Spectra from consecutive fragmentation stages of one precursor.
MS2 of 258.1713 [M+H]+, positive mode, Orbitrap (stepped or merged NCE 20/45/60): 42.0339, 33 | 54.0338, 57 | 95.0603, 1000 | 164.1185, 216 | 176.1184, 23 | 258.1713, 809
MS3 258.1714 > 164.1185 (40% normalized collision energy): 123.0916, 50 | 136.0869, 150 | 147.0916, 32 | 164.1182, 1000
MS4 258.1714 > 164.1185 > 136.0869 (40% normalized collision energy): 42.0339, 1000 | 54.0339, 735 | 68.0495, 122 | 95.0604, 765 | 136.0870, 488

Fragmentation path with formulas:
C14H20N5+ -(C5H6N2)-> C9H14N3+ -(C2H4)-> C7H10N3+
Formula	C14H19N5
Smiles	Cc1nc2c(c(NCc3cnn(C)c3)n1)CCCC2
